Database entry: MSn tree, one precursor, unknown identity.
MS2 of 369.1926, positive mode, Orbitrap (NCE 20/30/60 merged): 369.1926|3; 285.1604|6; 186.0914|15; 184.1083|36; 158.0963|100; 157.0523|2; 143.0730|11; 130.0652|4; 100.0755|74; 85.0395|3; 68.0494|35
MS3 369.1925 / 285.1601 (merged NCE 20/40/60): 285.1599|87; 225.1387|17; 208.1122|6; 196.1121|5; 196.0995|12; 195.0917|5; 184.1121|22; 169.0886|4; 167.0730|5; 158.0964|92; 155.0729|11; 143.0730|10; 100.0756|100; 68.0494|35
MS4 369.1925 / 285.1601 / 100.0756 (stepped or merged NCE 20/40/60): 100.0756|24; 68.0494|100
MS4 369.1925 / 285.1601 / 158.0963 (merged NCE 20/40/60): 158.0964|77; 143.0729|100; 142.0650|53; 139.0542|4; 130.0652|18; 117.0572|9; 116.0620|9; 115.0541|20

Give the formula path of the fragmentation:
C20H25N4O3+, minus C3H4N2O gives C17H21N2O2+, minus C12H11NO gives C5H10NO+
C20H25N4O3+, minus C3H4N2O gives C17H21N2O2+, minus C6H9NO2 gives C11H12N+
{"adduct": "[M+H]+", "formula": "C20H24N4O3", "smiles": "CCc1cccc2c(CC(=O)N3CC(OC)CC3c3nnc(C)o3)c[nH]c12"}
